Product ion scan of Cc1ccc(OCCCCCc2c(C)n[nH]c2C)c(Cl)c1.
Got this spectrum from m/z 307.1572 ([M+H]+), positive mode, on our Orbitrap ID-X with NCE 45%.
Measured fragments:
BEGIN PEAKS
109.0756 (100%) <C6H9N2+>
123.0912 (18%) <C7H11N2+>
165.1382 (8%) <C10H17N2+>
110.0834 (6%) <C6H10N2+>
97.0757 (5%) <C5H9N2+>
69.0568 (3%)
151.1221 (2%) <C9H15N2+>
68.0491 (2%)
69.0693 (2%) <C5H9+>
END PEAKS
